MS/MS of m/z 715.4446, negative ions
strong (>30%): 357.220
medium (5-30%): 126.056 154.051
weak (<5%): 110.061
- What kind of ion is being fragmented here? [2M-H]-
- Monoisotopic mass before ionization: 358.2256
- What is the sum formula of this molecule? C21H30N2O3
- Parent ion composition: C42H59N4O6-
- Contained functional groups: carboxylic acid; amide; tertiary amine; benzene ring; piperidine; pyrrolidine
- Best-matching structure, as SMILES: Cc1ccc(CCC2CCN(C(=O)CN3CCCC3C(=O)O)CC2)cc1
- Which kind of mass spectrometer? Bruker timsTOF Pro 2
- CE: 20/40/60 eV combined
- Collision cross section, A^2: 271.3
